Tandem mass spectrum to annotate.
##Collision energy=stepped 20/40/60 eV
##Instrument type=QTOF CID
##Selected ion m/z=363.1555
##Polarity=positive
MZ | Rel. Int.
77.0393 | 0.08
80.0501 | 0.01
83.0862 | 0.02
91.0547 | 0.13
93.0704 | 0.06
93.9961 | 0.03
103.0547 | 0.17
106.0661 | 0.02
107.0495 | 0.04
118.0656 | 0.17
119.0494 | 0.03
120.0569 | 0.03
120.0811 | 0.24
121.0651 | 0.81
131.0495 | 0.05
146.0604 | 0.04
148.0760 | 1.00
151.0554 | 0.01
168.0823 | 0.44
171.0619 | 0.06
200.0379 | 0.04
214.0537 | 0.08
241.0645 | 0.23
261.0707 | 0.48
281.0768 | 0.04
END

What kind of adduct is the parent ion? [M+H]+. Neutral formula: C16H24F2N2O3S. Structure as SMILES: CN(C1CCCCC1)S(=O)(=O)NCCc1ccccc1OC(F)F.
